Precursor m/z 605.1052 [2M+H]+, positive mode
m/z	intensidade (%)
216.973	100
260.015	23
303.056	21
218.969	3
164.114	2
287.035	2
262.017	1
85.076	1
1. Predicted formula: C12H15ClN2O3S
2. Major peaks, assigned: 303.056 C12H16ClN2O3S+, 260.015 C10H11ClNO3S+, 216.973 C8H6ClO3S+
3. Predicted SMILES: CS(=O)(=O)c1ccc(Cl)c(C(=O)N2CCNCC2)c1
4. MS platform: Bruker timsTOF Pro 2
5. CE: 60 eV
6. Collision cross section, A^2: 232.2
